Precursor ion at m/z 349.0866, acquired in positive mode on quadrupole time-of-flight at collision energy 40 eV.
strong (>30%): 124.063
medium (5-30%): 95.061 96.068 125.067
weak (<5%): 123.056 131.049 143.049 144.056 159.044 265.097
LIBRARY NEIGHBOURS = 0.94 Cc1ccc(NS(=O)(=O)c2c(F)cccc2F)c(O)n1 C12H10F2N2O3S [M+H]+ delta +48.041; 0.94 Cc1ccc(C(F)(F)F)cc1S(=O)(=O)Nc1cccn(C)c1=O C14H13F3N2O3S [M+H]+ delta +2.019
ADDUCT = [M+H]+
NEUTRAL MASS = 348.0780
CANDIDATE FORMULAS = C14H19ClFN2O3P (-3.6 ppm), C16H16N2O5S (+3.8 ppm), C9H16F3N4O5P (-4.9 ppm); 111 CHNOPSFCl formulas within 10 ppm
FORMULA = C16H16N2O5S
GROUPS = carboxylic acid, sulfonamide, benzene ring, pyridine
SMILES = Cc1ccc(NS(=O)(=O)c2cc(C(=O)O)cc3c2CCC3)c(O)n1
NAME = 7-[(2-hydroxy-6-methylpyridin-3-yl)sulfamoyl]-2,3-dihydro-1H-indene-5-carboxylic acid
